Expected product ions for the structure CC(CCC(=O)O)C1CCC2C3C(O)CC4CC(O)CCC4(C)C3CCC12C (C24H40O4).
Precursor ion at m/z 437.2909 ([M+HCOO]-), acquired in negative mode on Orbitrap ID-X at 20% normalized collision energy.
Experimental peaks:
#Ion m/z | Height
44.998 | 15
391.284 | 100
409.294 | 3
